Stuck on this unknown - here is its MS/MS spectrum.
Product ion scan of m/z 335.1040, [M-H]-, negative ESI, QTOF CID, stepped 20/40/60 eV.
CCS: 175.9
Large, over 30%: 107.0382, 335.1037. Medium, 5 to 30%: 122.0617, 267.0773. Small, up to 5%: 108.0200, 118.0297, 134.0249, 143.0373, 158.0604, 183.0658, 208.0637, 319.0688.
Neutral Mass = 336.1110
Precursor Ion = C19H15N2O4-
Fragments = 267.0773 C15H11N2O3-, 122.0617 C7H8NO-, 107.0382 C6H5NO-
Formula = C19H16N2O4
Rdbe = 13
Groups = amide, methoxy, benzene ring, furan
Smiles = COc1ccccc1NC(=O)c1ccccc1NC(=O)c1ccco1
